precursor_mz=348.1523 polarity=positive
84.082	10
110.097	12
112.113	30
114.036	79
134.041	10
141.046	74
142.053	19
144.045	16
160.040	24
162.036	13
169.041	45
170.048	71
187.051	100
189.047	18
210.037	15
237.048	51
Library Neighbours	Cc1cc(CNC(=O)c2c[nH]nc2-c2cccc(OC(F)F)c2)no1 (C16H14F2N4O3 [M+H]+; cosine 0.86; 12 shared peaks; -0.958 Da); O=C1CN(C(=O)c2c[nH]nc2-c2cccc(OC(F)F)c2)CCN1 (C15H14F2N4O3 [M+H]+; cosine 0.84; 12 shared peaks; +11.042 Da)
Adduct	[M+H]+
Candidate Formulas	C13H22F5N3S (-1.3 ppm), C18H19F2N3O2 (+1.4 ppm), C15H23ClF5N (+3.2 ppm); 62 CHNOPSFCl formulas within 10 ppm
Formula	C18H19F2N3O2
Diagnostic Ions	84.082 = tetrahydropyridinium (piperidine type)
Smiles	O=C(c1c[nH]nc1-c1cccc(OC(F)F)c1)N1CCCC2(CC2)C1
Instrument	Bruker timsTOF Pro 2
Collision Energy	60 eV
Ccs	176.5
